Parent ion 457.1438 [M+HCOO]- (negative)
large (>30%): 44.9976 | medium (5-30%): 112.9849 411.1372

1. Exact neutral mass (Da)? 412.1457
2. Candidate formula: C22H24N2O4S
3. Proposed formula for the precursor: C23H25N2O6S-
4. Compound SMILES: C(c1ccc(C(=O)NCc2ccco2)cc1)N(c1ccc(C)c(C)c1)S(C)(=O)=O
5. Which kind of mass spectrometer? Orbitrap ID-X
6. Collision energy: 15% (normalized)
